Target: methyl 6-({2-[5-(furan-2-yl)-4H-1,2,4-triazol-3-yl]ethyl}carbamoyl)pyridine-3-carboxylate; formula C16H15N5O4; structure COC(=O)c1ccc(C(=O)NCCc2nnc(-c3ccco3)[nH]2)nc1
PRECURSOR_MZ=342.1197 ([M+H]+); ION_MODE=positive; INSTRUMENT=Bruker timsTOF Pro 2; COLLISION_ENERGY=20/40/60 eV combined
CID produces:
81.0460	50
133.0642	24
134.0722	273
136.0403	134
162.0673	999
324.1105	235
342.1206	798
